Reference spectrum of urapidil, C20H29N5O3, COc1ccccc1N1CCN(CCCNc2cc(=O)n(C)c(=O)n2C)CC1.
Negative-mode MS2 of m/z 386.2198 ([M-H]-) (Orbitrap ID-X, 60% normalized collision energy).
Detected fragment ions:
Mz = [180.0774, 54.0345, 134.0607, 217.1337, 97.0405, 154.0612]
I = [100, 94, 55, 28, 14, 12]
annotation = ["C8H10N3O2-", "C3H4N-", "C8H8NO-", "C13H17N2O-", "C4H5N2O-", ""]
